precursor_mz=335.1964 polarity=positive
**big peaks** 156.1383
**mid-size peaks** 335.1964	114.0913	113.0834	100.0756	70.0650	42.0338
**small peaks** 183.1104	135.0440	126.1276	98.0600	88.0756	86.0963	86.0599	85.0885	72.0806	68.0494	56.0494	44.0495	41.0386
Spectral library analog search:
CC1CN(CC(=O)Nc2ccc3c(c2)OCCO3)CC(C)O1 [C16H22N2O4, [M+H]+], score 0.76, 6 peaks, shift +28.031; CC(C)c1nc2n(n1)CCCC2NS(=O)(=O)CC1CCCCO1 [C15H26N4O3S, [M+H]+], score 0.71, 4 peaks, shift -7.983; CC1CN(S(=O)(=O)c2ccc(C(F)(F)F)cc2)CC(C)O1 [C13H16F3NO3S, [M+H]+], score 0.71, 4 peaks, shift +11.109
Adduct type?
[M+H]+
Formula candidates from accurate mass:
C18H26N2O4 (-0.4 ppm), C11H23FN8O3 (+4.2 ppm), C19H22N6 (-4.4 ppm); 14 CHNOPSFCl formulas within 5 ppm
Elemental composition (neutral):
C18H26N2O4
Main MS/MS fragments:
156.1383 C9H18NO+; 70.0650 C4H8N+; 42.0338 C2H4N+
Proposed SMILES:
CC(C)C1CN(C(C)C(=O)NCc2ccc(C(=O)O)cc2)CCO1
Which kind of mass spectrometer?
Orbitrap ID-X, MSn scans merged into one pseudo-MS2
CE:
merged NCE 20/30/40/60
